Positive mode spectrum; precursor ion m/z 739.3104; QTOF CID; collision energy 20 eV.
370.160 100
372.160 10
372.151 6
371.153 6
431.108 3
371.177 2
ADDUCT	[2M+H]+
NEUTRAL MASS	369.1522
FORMULA	C17H24FN3O3S
FRAGMENTS	370.160 C17H25FN3O3S+
